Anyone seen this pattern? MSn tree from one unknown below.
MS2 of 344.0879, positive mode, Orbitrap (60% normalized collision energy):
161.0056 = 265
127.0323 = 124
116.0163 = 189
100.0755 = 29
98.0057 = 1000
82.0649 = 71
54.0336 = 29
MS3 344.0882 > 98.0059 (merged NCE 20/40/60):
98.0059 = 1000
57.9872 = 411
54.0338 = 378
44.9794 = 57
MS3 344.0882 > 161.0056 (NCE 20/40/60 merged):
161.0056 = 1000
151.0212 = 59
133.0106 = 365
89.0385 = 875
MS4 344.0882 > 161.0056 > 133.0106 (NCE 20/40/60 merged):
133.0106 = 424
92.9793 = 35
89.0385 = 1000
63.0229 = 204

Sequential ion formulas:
C17H18N3OS2+ -(C13H14N2OS)-> C4H4NS+
C17H18N3OS2+ -(C8H13N3S)-> C9H5OS+ -(CO)-> C8H5S+
adduct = [M+H]+
formula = C17H17N3OS2
smiles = O=C(NCC1CCN1Cc1nccs1)c1csc2ccccc12
